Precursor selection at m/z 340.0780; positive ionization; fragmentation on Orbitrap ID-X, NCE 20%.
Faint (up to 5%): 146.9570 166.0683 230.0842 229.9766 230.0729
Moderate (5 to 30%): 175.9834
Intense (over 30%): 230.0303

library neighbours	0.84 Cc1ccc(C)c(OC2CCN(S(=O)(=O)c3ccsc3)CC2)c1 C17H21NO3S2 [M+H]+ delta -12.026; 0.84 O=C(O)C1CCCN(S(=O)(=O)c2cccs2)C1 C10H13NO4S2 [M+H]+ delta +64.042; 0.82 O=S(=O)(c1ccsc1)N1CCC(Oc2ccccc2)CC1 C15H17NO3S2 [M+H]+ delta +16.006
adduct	[M+H]+
formula	C14H17N3O3S2
fragments	230.0303 C9H12NO2S2+; 175.9834 C5H6NO2S2+; 146.9570 C4H3O2S2+
smiles	Cc1ccc(OC2CCCN(S(=O)(=O)c3cccs3)C2)nn1
